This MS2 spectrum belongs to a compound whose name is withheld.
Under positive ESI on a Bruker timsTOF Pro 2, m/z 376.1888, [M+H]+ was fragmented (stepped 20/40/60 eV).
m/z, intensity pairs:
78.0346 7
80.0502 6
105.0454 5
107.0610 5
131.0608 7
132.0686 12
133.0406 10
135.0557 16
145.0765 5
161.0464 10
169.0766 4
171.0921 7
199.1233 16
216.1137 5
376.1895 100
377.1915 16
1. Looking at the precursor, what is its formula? C20H22N7O+
2. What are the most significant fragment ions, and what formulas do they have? 199.1233 C13H15N2+; 171.0921 C11H11N2+; 161.0464 C7H5N4O+; 145.0765 C9H9N2+; 132.0686 C8H8N2+; 131.0608 C8H7N2+; 80.0502 C5H6N+; 78.0346 C5H4N+
3. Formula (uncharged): C20H21N7O
4. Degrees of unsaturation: 14
5. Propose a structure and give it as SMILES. Cn1nnc2c(C(=O)N3CCC(Cc4nc5ccccc5[nH]4)CC3)ccnc21
